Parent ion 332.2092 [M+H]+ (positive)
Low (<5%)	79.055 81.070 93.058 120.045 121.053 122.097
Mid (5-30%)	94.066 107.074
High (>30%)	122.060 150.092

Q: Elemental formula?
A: C17H25N5O2
Q: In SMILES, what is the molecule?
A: CCn1c(C)cc(C(=O)N(C)CC2OCCC2c2ncn[nH]2)c1C
Q: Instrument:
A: Bruker timsTOF Pro 2
Q: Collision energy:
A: 60 eV
Q: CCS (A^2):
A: 182.8
